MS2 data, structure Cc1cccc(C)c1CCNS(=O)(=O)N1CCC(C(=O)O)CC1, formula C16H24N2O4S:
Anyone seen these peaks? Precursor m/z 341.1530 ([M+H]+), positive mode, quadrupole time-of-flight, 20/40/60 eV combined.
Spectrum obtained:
133.102,1.00; 105.071,0.16; 131.086,0.14; 341.153,0.09; 91.055,0.07; 117.071,0.05; 115.055,0.05; 118.077,0.04; 130.087,0.03
